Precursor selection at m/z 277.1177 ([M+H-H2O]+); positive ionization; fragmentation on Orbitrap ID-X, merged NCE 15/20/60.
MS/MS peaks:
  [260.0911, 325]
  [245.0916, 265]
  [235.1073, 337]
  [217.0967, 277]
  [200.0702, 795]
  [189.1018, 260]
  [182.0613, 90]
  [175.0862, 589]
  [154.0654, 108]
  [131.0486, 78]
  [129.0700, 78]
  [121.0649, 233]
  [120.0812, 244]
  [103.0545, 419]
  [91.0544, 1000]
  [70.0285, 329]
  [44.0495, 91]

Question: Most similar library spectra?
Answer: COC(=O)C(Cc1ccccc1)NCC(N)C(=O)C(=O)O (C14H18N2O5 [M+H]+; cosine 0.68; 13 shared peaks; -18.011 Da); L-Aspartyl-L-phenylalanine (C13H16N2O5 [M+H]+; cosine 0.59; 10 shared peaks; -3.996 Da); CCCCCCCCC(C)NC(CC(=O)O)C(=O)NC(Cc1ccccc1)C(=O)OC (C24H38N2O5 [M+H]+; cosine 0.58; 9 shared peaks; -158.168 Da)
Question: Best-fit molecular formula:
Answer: C14H18N2O5
Question: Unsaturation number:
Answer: 7
Question: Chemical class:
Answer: Amino acids, peptides, and analogues
Question: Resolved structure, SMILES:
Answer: COC(=O)C(Cc1ccccc1)NC(=O)C(N)CC(=O)O
Question: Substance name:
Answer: aspartame
